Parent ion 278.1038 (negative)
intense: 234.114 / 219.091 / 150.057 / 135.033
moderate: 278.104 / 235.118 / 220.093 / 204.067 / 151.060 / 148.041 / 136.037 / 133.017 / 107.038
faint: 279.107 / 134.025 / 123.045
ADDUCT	[M-H]-
CANDIDATE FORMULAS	C14H17NO5 (+1.4 ppm), C7H15ClFN9 (-4.4 ppm), C8H18N5O4P (+5.1 ppm), C12H22FNOS2 (-5.8 ppm), C12H14FN5O2 (-7.4 ppm); 17 CHNOPSFCl formulas within 10 ppm
FORMULA	C14H17NO5
PRECURSOR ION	C14H16NO5-
FRAGMENTS	234.114 C13H16NO3-; 219.091 C12H13NO3-; 150.057 C8H8NO2-
SMILES	COc1ccc(CNC(=O)C2(C(=O)O)CC2)cc1OC
INSTRUMENT	Bruker timsTOF Pro 2
COLLISION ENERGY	stepped 20/40/60 eV
CCS	170.1
